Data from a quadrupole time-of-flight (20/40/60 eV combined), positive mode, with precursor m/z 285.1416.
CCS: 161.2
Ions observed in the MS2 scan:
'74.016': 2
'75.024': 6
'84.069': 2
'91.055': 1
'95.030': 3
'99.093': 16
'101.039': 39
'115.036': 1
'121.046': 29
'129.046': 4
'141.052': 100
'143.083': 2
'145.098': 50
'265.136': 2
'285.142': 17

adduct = [M+H]+
formula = C14H18F2N2O2
smiles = CC(c1ccc(F)cc1F)N1CCN(CC(=O)O)CC1
